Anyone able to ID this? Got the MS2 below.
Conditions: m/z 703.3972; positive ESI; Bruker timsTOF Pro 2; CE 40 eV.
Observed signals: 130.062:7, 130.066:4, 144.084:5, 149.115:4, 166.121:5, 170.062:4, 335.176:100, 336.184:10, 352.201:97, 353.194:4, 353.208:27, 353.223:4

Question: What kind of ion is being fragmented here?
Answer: [2M+H]+
Question: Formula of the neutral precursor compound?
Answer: C21H25N3O2
Question: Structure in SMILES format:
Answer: NC(Cc1c[nH]c2ccccc12)C(=O)NCC(CCO)c1ccccc1
Question: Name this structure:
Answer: (2R)-2-amino-N-(4-hydroxy-2-phenylbutyl)-3-(1H-indol-3-yl)propanamide
